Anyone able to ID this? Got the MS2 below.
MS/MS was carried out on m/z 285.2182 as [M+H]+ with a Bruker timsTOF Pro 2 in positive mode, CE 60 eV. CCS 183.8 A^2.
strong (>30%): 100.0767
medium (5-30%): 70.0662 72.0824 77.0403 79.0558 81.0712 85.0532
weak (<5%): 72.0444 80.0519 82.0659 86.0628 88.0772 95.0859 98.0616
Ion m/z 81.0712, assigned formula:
C6H9+
Loss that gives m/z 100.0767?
C10H19NO2
Give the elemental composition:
C15H28N2O3
What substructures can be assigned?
amide; tertiary amine; morpholine
Annotated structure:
CC(C)CC1CC(NC(=O)C2CN(C)CCO2)CCO1
